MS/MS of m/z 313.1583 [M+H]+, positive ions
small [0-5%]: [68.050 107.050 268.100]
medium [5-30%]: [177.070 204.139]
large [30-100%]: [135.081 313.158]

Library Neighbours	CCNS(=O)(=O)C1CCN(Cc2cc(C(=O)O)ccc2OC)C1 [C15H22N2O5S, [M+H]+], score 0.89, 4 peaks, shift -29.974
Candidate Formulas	C15H24N2O3S (+0.8 ppm), C10H25ClN6OS (+3.6 ppm), C13H21FN6S (-7.1 ppm), C15H24F4S (-7.9 ppm); 36 CHNOPSFCl formulas within 10 ppm
Formula	C15H24N2O3S
Fragments	268.100 C13H18NO3S+; 204.139 C13H18NO+; 177.070 C6H13N2O2S+; 135.081 C9H11O+
Neutral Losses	C2H7N (dimethylamine or ethylamine) to 268.100
Groups	tertiary amine, sulfonamide, benzene ring, pyrrolidine
Smiles	C1C(S(=O)(=O)NCC)CCN1Cc1cccc(OCC)c1
Instrument	Bruker timsTOF Pro 2
Collision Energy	20 eV
Ccs	176.2
